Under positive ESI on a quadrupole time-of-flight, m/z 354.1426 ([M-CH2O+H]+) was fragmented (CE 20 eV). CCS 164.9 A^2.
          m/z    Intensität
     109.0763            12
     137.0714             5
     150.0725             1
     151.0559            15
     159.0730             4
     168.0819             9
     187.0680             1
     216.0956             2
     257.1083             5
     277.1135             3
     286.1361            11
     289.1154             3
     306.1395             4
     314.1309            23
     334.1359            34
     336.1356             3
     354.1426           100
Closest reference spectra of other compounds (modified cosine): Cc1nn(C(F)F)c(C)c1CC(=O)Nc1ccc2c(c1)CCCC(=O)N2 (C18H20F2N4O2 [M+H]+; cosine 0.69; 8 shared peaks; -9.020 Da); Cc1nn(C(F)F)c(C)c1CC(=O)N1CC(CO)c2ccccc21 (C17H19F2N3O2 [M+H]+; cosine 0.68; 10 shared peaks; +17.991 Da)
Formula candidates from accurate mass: C18H20F3N3O3 (+0.6 ppm), C15H30ClN3O2S2 (-2.4 ppm), C13H24ClF2N7S (-3.0 ppm), C17H26N3O3PS (+6.9 ppm), C9H24ClF2N7O5 (-9.6 ppm); 100 CHNOPSFCl formulas within 10 ppm
Formula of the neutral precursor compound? C18H20F3N3O3
Which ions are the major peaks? 334.1359 C17H18F2N3O2+; 314.1309 C17H17FN3O2+; 168.0819 C9H11FNO+; 151.0559 C9H8FO+; 109.0763 C6H9N2+
Which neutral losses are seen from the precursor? FH (hydrogen fluoride) to 334.1359
Write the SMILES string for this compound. Cc1nn(C(F)F)c(C)c1CC(=O)NCCc1cc(F)cc2c1OCOC2
